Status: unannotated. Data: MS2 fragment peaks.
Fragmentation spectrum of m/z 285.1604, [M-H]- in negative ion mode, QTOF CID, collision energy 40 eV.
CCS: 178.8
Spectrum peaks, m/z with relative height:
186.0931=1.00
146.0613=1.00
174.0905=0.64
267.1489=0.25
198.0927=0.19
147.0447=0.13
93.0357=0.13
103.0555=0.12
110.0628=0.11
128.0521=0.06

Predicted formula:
C17H22N2O2
Annotation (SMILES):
NC(=O)C1CCCC1NC(=O)c1ccc(C2CCC2)cc1
